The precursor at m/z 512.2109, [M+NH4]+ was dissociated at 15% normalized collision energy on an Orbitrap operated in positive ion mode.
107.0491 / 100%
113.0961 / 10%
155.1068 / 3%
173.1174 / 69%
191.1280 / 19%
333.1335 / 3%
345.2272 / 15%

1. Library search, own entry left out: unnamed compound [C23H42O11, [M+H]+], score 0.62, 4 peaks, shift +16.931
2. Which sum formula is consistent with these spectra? C24H30O11
3. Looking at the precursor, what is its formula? C24H34NO11+
4. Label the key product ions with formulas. 155.1068 C9H15O2+, 107.0491 C7H7O+
